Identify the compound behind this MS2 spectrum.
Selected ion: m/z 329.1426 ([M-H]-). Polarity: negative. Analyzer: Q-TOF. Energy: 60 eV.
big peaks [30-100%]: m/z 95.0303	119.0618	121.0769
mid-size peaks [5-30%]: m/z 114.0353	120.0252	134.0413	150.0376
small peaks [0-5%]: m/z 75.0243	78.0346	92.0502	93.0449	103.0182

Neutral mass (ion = [M-H]-): 329.1426 + 1.0073 = 330.1499 Da.
Of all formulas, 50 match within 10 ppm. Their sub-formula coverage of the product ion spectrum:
C10H19FN10S 0.0 ppm, 100%
C14H20F2N4O3 -1.4 ppm, 100%
C17H19FN4O2 +2.0 ppm, 100%
C12H20ClFN8 +4.6 ppm, 100%
Coverage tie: C17H19FN4O2 and C10H19FN10S. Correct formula C17H19FN4O2, mass error +2.0 ppm, RDBE 10.
How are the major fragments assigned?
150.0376 C8H5FNO-, loss of C9H13N3O
121.0769 C7H9N2-, loss of C10H9FN2O2
119.0618 C7H7N2-, loss of C10H11FN2O2
114.0353 C8H4N-, loss of C9H14FN3O2
95.0303 C6H4F-, loss of C11H14N4O2
The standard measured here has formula C17H19FN4O2 and structure O=C(CNC(=O)c1ccc(F)cc1)NCc1cc2n(n1)CCCC2.
